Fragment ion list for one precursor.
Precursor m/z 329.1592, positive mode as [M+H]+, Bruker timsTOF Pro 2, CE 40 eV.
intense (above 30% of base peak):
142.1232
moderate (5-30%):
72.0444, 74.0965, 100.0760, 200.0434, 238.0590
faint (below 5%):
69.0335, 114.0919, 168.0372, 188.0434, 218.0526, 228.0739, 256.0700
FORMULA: C15H19F3N4O
SMILES: CCN(CC)C(=O)CCCNc1nc(C(F)(F)F)ccc1C#N
